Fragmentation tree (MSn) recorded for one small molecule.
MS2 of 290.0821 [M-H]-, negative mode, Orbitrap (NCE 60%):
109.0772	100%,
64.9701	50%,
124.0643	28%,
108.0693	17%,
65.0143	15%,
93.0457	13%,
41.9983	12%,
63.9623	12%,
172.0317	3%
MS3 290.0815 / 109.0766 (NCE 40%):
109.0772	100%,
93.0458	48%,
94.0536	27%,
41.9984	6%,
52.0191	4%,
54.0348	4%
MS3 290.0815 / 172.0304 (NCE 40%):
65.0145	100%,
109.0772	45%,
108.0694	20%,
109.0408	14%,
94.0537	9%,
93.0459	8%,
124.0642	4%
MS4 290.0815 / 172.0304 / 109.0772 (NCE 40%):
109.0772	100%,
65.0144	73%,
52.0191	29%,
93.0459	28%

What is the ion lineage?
C10H16N3O5S-, minus C4H7NO5S gives C6H9N2-
C10H16N3O5S-, minus C4H8NO3 gives C6H8N2O2S-
Determine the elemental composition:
C10H17N3O5S
Tentative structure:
O=S(=O)(NC(COC)C(=O)O)c1cnc(C(C)C)[nH]1
